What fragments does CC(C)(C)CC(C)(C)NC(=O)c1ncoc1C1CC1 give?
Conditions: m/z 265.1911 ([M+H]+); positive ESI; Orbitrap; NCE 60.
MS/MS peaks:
41.0385 4
53.0384 95
57.0697 38
68.0492 3
69.0332 31
80.0492 63
81.0332 7
94.0285 5
96.0442 10
98.0597 2
108.0442 100
112.0391 3
136.0393 7
